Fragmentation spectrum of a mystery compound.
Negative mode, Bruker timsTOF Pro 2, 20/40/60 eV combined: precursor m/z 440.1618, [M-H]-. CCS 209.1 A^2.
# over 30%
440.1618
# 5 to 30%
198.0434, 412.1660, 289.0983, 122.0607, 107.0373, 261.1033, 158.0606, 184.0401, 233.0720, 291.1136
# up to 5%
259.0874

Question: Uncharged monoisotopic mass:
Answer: 441.1689
Question: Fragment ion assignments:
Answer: 412.1660 C25H22N3O3-; 289.0983 C18H13N2O2-; 261.1033 C17H13N2O-; 198.0434 C11H6N2O2-; 184.0401 C11H6NO2-; 158.0606 C10H8NO-; 122.0607 C7H8NO-; 107.0373 C6H5NO-
Question: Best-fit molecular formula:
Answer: C26H23N3O4
Question: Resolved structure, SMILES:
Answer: COc1cccc(NC(=O)C23CCC(=O)N2c2ccccc2C(=O)N3Cc2ccccc2)c1
Question: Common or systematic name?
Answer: 4-benzyl-N-(3-methoxyphenyl)-1,5-dioxo-1H,2H,3H,3aH,4H,5H-pyrrolo[1,2-a]quinazoline-3a-carboxamide
